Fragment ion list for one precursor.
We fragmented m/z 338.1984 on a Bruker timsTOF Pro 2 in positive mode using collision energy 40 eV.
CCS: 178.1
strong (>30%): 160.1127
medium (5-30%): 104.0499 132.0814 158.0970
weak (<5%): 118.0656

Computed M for [M+H]+: 338.1984 - 1.0073 = 337.1911
Mass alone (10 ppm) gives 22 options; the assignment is C19H23N5O, error +2.6 ppm, RDBE 11.
Observed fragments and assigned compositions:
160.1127 C11H14N+, loss of C8H10N4O
158.0970 C11H12N+, loss of C8H12N4O
132.0814 C9H10N+, loss of C10H14N4O
104.0499 C7H6N+, loss of C12H18N4O
Candidate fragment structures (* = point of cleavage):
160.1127 *C1CCCN(c2ccccc2)C1
158.0970 *C1CCCN(c2ccccc2)C1
Taken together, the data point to 5-{[methyl(1-phenylpiperidin-3-yl)amino]methyl}-4H,7H-pyrazolo[1,5-a]pyrimidin-7-one (C19H23N5O; C1CCN(c2ccccc2)CC1N(C)Cc1cc(=O)n2nccc2[nH]1).
